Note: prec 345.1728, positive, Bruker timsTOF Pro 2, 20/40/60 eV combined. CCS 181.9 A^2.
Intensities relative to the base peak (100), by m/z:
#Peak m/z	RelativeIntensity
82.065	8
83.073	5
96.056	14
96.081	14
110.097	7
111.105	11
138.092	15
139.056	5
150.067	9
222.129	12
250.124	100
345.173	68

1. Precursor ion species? [M+H]+
2. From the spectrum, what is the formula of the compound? C18H21FN4O2
3. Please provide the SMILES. O=C(Nc1ncccn1)C1CCN(CCOc2ccccc2F)CC1
4. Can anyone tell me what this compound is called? 1-[2-(2-fluorophenoxy)ethyl]-N-(pyrimidin-2-yl)piperidine-4-carboxamide
